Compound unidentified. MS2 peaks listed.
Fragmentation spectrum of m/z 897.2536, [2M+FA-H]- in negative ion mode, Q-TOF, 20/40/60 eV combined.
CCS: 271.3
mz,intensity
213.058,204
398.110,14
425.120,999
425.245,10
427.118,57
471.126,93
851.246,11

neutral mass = 426.1274
precursor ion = C41H39F2N12O6S2-
fragments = 425.120 C20H18FN6O2S-, 213.058 C11H6FN4-
formula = C20H19FN6O2S
rdbe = 14
groups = sulfonamide, benzene ring, aryl fluoride
smiles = c1cc(NCc2ccc(S(=O)(=O)NCC)cc2)nn2c(-c3cccc(F)c3)nnc12
